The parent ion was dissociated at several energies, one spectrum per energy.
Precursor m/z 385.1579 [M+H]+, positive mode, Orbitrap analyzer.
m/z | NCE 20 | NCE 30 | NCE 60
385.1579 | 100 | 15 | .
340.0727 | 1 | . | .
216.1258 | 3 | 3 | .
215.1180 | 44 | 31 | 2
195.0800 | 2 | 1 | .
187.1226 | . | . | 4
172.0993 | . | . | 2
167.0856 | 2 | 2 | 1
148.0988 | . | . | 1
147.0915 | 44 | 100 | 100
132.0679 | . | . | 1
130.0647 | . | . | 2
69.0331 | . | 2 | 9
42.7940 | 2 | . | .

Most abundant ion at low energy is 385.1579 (C21H25N2O3S+); at high energy it is 147.0915 (C9H11N2+).
Formula	C21H24N2O3S
Smiles	Cc1ccc(S(=O)(=O)Nc2ccc3c(c2)CCCN3C(=O)C2CC2)cc1C
